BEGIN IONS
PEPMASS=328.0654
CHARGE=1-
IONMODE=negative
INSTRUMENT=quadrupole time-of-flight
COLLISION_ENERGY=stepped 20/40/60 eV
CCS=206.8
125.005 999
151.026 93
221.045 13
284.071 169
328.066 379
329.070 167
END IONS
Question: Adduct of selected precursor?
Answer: [M-H]-
Question: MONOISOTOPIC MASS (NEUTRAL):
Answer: 329.0722
Question: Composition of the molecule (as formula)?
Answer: C17H15NO4S
Question: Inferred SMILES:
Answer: O=C(O)c1ccc(CNC(=O)C2CSc3ccccc3O2)cc1
